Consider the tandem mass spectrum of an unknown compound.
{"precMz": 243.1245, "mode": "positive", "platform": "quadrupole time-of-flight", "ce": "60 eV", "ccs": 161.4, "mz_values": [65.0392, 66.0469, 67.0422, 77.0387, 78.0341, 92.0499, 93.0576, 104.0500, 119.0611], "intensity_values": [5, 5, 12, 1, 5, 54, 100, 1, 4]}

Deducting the [M+H]+ adduct from the precursor gives 243.1245 - 1.0073 = 242.1172 Da.
10 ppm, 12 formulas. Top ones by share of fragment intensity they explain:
C13H14N4O +1.9 ppm, 100%
C10H15FN4O2 -2.8 ppm, 100%
C11H19N2O2P -4.9 ppm, 100%
Tied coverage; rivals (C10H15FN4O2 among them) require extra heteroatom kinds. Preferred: C13H14N4O, +1.9 ppm, RDBE 9.
MS2 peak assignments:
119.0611 C7H7N2+, loss of C6H8N2O
93.0576 C6H7N+, loss of C7H8N3O
92.0499 C6H6N+, loss of C7H9N3O
78.0341 C5H4N+, loss of C8H11N3O
Fragments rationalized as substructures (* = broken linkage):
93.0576 *Cc1cccnc1
92.0499 *Cc1cccnc1
78.0341 *c1cccnc1
Pretty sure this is 2-propyl-5-{[(pyridin-3-yl)methyl]amino}-1,3-oxazole-4-carbonitrile, C13H14N4O, SMILES CCCc1nc(C#N)c(NCc2cccnc2)o1.
